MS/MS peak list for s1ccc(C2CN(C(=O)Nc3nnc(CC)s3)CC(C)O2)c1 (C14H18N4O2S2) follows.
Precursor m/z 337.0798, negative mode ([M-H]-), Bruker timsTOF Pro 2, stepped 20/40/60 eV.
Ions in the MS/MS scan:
mz,intensity,formula
110.9907,55,C5H3OS-
111.0278,137,C6H7S-
123.0152,35,C6H5NS-
128.0290,186,C4H6N3S-
136.0224,24,C7H6NS-
138.0382,196,C7H8NS-
138.0672,32,
182.0644,146,C9H12NOS-
250.0666,309,
337.0802,999,C14H17N4O2S2-
Collision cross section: 182.4
